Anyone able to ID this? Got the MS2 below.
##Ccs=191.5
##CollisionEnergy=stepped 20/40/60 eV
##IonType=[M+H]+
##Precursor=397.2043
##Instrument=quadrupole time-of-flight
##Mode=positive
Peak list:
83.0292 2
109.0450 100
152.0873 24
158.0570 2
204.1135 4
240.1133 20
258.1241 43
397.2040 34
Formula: C22H25FN4O2
Smiles: Cc1c(NC(=O)CCN(C)Cc2ccc(F)cc2)c(=O)n(-c2ccccc2)n1C
